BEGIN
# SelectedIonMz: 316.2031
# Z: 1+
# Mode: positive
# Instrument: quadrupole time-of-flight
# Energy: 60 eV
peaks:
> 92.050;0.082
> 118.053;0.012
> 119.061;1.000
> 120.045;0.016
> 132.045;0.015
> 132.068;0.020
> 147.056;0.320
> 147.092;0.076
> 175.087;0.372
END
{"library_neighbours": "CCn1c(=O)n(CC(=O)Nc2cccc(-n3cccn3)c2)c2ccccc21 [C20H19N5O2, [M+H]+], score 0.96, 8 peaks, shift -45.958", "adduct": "[M+H]+", "neutral_mass": "315.1947", "formula": "C18H25N3O2", "precursor_ion": "C18H26N3O2+", "fragments": "175.087 C10H11N2O+, 147.056 C8H7N2O+, 119.061 C7H7N2+", "smiles": "CCn1c(=O)n(CC(=O)N2CCCC2C(C)C)c2ccccc21", "name": "1-ethyl-3-{2-oxo-2-[2-(propan-2-yl)pyrrolidin-1-yl]ethyl}-2,3-dihydro-1H-1,3-benzodiazol-2-one"}
